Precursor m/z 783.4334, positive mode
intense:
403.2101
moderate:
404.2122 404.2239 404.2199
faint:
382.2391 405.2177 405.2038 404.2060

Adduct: [2M+Na]+. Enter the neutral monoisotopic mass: 380.2212. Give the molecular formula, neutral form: C22H28N4O2. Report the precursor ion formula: C44H56N8NaO4+. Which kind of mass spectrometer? Bruker timsTOF Pro 2. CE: 20 eV. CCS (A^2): 281.8.
